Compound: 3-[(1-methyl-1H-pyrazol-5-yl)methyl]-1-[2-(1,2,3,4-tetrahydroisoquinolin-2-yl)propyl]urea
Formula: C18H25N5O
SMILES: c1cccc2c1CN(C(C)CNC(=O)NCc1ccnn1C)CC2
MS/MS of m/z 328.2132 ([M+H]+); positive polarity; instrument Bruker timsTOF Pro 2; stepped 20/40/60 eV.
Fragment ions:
83.0607 Th, 3 "C4H7N2+"; 95.0612 Th, 100 "C5H7N2+"; 113.0719 Th, 4 "C5H9N2O+"; 117.0705 Th, 2 "C9H9+"; 134.0972 Th, 4 "C9H12N+"; 138.0671 Th, 4 "C6H8N3O+"; 174.1284 Th, 15 "C12H16N+"; 191.1551 Th, 20 "C12H19N2+"; 195.1250 Th, 39 "C9H15N4O+"; 217.1341 Th, 10 "C13H17N2O+"; 328.2138 Th, 45 "C18H26N5O+"
Collision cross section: 176.8
